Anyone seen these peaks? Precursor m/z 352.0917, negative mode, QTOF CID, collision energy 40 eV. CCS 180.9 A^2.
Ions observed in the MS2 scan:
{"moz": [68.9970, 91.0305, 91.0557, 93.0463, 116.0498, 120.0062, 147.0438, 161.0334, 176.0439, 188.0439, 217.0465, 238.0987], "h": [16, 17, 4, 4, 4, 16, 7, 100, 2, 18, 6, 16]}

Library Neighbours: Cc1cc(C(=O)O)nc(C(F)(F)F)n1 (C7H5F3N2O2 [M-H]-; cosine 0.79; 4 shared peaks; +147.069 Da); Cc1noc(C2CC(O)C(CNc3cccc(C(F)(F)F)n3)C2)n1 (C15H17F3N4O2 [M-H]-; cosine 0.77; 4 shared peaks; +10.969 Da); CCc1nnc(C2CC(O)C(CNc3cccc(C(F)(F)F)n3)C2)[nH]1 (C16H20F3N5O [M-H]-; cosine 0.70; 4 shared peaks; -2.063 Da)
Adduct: [M-H]-
Formula: C16H14F3N3O3
Groups: carboxylic acid, amide, benzene ring, pyrimidine, trifluoromethyl
Smiles: Cc1cc(C(=O)NC(Cc2ccccc2)C(=O)O)nc(C(F)(F)F)n1
